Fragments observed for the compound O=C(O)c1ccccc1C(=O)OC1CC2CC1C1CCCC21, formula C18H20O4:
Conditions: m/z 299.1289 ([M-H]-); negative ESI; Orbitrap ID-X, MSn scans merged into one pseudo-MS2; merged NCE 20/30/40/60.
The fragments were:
75.0240 / 30 C6H3-; 77.0396 / 8 C6H5-; 80.0267 / 3 C5H4O-; 81.0345 / 88 C5H5O-; 103.0190 / 7 C7H3O-; 119.0139 / 4 C7H3O2-; 119.0503 / 8 C8H7O-; 121.0294 / 40 C7H5O2-; 147.0087 / 9 C8H3O3-; 149.0971 / 92 C10H13O-; 151.1127 / 57 C10H15O-; 211.1128 / 3 C15H15O-; 225.1285 / 3 C16H17O-; 227.1439 / 5 C16H19O-; 255.1388 / 47 C17H19O2-; 299.1283 / 100 C18H19O4-
